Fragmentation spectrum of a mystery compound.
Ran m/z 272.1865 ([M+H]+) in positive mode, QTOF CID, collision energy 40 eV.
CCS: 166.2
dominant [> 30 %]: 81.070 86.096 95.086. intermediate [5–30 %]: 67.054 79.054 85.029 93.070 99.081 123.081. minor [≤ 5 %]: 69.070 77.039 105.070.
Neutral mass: 271.1784. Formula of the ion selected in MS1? C14H26NO4+. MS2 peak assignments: 123.081 C8H11O+, 95.086 C7H11+, 86.096 C5H12N+, 81.070 C6H9+, 79.054 C6H7+. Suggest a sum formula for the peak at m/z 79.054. C6H7+. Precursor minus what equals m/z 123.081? C6H15NO3. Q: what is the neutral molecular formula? C14H25NO4. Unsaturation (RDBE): 3. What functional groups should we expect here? carboxylic acid; amide. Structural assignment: CC1CCC(CCC(=O)NC(C(=O)O)C(C)(C)C)O1. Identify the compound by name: 3,3-dimethyl-2-[3-(5-methyloxolan-2-yl)propanamido]butanoic acid.
